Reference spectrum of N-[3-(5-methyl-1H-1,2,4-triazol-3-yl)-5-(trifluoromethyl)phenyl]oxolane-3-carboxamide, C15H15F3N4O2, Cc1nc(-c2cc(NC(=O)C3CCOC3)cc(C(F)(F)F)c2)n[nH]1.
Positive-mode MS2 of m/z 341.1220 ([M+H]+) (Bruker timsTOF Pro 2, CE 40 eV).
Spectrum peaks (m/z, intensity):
<p m="223.0798" h="6"/>
<p m="226.0602" h="39"/>
<p m="241.0711" h="15"/>
<p m="243.0857" h="100"/>
<p m="253.0705" h="6"/>
<p m="255.0860" h="20"/>
<p m="269.0656" h="40"/>
<p m="281.0651" h="12"/>
<p m="293.1017" h="14"/>
<p m="311.1123" h="7"/>
<p m="323.1120" h="9"/>
<p m="341.1235" h="12"/>
